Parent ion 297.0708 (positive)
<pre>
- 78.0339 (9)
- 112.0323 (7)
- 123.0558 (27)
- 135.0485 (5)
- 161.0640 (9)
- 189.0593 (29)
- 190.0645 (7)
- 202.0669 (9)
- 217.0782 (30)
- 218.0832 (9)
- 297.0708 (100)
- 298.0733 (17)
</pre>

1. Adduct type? [M+H]+
2. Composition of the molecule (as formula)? C13H13FN2O3S
3. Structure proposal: CS(=O)(=O)NCc1ccc(Oc2cccc(F)c2)nc1
4. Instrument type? Bruker timsTOF Pro 2
5. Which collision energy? 20/40/60 eV combined
6. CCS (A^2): 167.2
